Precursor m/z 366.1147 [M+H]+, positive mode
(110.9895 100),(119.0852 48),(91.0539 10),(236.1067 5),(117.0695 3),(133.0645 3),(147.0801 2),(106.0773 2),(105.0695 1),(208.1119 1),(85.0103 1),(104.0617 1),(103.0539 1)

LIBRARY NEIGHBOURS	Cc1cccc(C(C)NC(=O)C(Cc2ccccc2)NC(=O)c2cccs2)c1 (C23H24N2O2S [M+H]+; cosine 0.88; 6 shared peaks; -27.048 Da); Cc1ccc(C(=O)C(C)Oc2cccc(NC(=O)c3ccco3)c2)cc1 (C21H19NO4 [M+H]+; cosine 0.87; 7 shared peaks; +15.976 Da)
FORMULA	C21H19NO3S
FRAGMENTS	236.1067 C16H14NO+, 119.0852 C9H11+, 117.0695 C9H9+, 110.9895 C5H3OS+, 91.0539 C7H7+
RDBE	13
SMILES	O=C(COc1cccc(NC(=O)c2cccs2)c1)c1ccc(C)c(C)c1
NAME	N-[3-[2-(3,4-dimethylphenyl)-2-oxoethoxy]phenyl]thiophene-2-carboxamide
INSTRUMENT	Orbitrap ID-X
COLLISION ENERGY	NCE 60%
